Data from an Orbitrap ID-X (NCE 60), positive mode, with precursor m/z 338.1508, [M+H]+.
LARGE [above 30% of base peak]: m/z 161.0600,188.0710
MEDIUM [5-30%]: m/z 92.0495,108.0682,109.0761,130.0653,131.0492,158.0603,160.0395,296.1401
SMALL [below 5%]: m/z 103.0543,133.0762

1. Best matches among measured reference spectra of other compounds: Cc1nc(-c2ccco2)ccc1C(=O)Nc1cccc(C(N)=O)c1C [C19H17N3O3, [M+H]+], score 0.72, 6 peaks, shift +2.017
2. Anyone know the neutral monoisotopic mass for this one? 337.1426
3. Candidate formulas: C16H26ClF2NS (-2.2 ppm), C19H19N3O3 (+2.6 ppm), C13H21F2N3O5 (-4.2 ppm); 28 CHNOPSFCl formulas within 5 ppm
4. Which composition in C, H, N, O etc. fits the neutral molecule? C19H19N3O3
5. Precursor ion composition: C19H20N3O3+
6. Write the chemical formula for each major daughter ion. 188.0710 C11H10NO2+; 161.0600 C10H9O2+; 130.0653 C9H8N+
7. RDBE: 12
8. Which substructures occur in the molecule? amide, aniline nitrogen, benzene ring
9. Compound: Talampanel
10. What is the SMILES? CC(=O)N1N=C(c2ccc(N)cc2)c2cc3c(cc2CC1C)OCO3
